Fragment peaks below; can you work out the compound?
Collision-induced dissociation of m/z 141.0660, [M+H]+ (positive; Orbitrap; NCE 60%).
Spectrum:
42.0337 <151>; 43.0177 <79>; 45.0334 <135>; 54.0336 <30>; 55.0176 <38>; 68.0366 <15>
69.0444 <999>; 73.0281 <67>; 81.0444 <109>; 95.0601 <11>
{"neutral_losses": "C2H4O2 (acetic acid) to 81.0444", "formula": "C6H8N2O2", "smiles": "O=C(O)CCn1ccnc1"}
